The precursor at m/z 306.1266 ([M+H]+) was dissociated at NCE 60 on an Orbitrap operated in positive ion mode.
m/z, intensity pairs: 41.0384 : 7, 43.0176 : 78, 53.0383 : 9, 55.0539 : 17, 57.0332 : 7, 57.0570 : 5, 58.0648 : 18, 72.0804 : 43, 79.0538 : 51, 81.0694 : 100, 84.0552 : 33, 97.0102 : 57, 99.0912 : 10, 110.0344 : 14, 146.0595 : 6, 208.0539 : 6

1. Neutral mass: 305.1198
2. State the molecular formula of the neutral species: C15H19N3O2S
3. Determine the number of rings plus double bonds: 8
4. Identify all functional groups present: amide; thiophene; pyrazole
5. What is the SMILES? O=C(Cc1ccsc1)Nc1cnn(CC2CCCCO2)c1
